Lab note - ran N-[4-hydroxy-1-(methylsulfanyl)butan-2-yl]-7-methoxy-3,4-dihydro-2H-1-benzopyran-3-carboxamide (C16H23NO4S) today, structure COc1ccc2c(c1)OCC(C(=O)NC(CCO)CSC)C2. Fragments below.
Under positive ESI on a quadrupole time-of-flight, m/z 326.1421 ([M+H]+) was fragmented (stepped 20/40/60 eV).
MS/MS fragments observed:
Intense (above 30% of base peak): 101.042 [C5H9S+], 119.053 [C5H11OS+], 135.081 [C9H11O+], 137.060 [C8H9O2+], 163.076 [C10H11O2+], 278.139 [C15H20NO4+], 308.131 [C16H22NO3S+], 326.142 [C16H24NO4S+]. Moderate (5-30%): 71.049 [C4H7O+], 77.039 [C6H5+], 89.042 [C4H9S+], 103.055 [C8H7+], 105.070 [C8H9+], 136.080 [C5H14NOS+], 142.087 [C7H12NO2+], 172.079 [C8H14NOS+].
Ion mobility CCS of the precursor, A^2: 171.6
